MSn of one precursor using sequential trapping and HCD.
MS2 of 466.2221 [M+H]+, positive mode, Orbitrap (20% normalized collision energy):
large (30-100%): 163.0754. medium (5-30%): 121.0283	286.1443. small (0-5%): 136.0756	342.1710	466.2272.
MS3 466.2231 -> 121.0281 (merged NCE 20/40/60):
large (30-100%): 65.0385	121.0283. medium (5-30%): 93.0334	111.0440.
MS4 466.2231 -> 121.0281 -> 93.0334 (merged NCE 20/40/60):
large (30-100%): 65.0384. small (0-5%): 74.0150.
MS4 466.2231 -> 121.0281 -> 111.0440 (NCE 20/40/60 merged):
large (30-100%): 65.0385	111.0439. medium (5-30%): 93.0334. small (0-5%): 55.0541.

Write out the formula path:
C27H32NO6+ -(C20H27NO4)-> C7H5O2+ -(CO)-> C6H5O+
Q: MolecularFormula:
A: C27H31NO6
Q: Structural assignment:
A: COc1ccc(OCC(O)CN(C(=O)c2ccc(OC(C)C)cc2)c2ccc(OC)cc2)cc1
